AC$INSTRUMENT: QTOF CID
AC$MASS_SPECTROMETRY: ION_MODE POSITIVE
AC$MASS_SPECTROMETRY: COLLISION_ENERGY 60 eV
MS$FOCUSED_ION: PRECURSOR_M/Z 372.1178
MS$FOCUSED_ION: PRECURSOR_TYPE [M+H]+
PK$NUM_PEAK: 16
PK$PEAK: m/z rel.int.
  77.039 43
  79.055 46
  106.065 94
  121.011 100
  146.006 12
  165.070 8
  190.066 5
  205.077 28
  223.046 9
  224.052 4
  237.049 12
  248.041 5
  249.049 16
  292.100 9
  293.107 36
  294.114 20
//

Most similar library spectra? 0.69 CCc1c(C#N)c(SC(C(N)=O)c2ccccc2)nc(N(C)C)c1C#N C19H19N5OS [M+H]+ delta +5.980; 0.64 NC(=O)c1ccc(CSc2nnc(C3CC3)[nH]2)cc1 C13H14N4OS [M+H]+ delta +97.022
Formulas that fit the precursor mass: C13H26ClN3O3S2 (+0.3 ppm), C19H15F6N (-0.9 ppm), C22H17N3OS (+3.5 ppm); 112 CHNOPSFCl formulas within 10 ppm
Formula: C22H17N3OS
Precursor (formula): C22H18N3OS+
Identify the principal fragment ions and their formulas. 121.011 C7H5S+; 106.065 C7H8N+; 79.055 C6H7+
Characteristic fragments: 77.039 = phenyl
Q: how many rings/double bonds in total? 16
Connectivity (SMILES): NC(=O)C(Sc1nnc(-c2ccccc2)c2ccccc12)c1ccccc1
